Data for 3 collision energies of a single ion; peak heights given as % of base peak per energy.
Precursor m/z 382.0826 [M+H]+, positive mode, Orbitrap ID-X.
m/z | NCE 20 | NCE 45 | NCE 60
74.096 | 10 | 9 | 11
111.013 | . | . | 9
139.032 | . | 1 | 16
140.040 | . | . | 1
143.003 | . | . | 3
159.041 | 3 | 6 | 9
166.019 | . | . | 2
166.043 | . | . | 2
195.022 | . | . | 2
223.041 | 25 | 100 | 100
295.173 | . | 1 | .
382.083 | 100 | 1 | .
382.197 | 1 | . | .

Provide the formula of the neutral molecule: C17H14F3N3O2S. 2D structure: Cn1c(=O)c2c(SCc3cccc(C(F)(F)F)c3)ccnc2n(C)c1=O.
